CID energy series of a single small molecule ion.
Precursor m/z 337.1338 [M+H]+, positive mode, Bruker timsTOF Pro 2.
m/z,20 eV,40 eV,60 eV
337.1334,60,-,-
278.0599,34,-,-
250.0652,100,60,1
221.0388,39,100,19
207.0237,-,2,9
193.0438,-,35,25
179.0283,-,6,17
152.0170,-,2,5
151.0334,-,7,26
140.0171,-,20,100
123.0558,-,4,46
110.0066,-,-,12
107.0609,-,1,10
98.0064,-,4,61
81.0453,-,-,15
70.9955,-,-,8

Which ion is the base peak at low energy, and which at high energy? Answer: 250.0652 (C11H12N3O2S+) and 140.0171 (C6H6NOS+), respectively.
formula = C15H20N4O3S
smiles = CCN(C)C(=O)CNC(=O)c1sc(-c2c(C)noc2C)nc1C
name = 2-{[2-(3,5-dimethyl-1,2-oxazol-4-yl)-4-methyl-1,3-thiazol-5-yl]formamido}-N-ethyl-N-methylacetamide
